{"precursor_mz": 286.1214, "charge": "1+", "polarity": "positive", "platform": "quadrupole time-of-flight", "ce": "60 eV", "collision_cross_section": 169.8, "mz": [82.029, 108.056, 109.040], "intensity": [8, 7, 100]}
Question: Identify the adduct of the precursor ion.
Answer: [M+H]+
Question: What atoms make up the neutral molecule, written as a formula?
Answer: C12H19N3O3S
Question: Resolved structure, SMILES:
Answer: Cc1c(C(=O)N(C)C2CS(=O)(=O)C2)cnn1C(C)C
